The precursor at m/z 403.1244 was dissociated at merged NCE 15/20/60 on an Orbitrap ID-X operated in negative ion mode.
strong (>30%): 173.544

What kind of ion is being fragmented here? [M+Cl]-
Molecular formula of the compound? C18H22F2N2O4
